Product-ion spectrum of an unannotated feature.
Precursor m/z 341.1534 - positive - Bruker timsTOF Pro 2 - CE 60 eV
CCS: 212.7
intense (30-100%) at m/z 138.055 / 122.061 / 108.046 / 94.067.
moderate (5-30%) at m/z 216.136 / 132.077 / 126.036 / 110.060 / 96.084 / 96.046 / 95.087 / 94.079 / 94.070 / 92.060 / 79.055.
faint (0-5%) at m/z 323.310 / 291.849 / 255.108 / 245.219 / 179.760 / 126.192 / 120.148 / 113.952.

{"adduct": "[M+H]+", "formula": "C16H24N2O4S", "smiles": "C1C(NC(=O)C2CCS(=O)(=O)C23CN(C(C)=O)C3)CC12CCC2", "name": "2-acetyl-5,5-dioxo-N-{spiro[3.3]heptan-2-yl}-5lambda6-thia-2-azaspiro[3.4]octane-8-carboxamide"}
